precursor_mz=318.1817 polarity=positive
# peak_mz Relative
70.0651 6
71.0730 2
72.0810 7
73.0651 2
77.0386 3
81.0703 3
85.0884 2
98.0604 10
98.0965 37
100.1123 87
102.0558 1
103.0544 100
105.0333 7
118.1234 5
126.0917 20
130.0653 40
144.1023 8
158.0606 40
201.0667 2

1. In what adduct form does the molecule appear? [M+H]+
2. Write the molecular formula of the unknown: C17H23N3O3
3. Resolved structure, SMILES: C(=O)(NCc1coc(-c2ccccc2)n1)N(CC)CC(C)(C)O
4. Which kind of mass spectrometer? Bruker timsTOF Pro 2
5. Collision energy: 40 eV
6. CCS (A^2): 177.5
